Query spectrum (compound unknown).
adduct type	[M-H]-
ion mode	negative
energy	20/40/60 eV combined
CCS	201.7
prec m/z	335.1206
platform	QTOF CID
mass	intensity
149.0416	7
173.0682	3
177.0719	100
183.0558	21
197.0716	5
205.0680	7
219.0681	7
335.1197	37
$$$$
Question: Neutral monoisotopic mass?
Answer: 336.1274
Question: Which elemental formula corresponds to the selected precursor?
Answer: C20H16FN2O2-
Question: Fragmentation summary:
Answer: 205.0680 C12H10FO2-; 197.0716 C12H9N2O-; 183.0558 C11H7N2O-; 177.0719 C11H10FO-; 149.0416 C9H6FO-
Question: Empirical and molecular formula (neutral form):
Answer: C20H17FN2O2
Question: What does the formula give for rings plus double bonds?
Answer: 13
Question: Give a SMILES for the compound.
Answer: N#Cc1ccc(CNC(=O)C2CC23CCOc2ccc(F)cc23)cc1
